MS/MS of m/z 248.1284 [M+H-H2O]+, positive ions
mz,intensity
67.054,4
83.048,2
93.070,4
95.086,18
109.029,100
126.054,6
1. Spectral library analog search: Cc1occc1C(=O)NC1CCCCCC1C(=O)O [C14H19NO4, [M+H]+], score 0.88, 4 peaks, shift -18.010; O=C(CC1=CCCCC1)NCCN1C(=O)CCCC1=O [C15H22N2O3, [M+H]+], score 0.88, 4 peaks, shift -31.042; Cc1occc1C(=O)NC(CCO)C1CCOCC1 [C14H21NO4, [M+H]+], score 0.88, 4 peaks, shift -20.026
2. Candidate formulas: C14H19NO4 (+1.1 ppm), C7H19N7O2S (-1.5 ppm), C12H21F2NOS (+1.9 ppm), C8H20N5O3P (+4.9 ppm), C12H24FNS2 (-6.5 ppm); 12 CHNOPSFCl formulas within 10 ppm
3. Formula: C14H19NO4
4. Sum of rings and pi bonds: 6
5. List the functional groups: carboxylic acid; amide; furan
6. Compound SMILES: Cc1ccc(C(=O)NCC2(C(=O)O)CCCCC2)o1
7. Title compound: 1-{[(5-methylfuran-2-yl)formamido]methyl}cyclohexane-1-carboxylic acid
8. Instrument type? Bruker timsTOF Pro 2
9. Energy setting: 40 eV
10. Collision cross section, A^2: 155.8
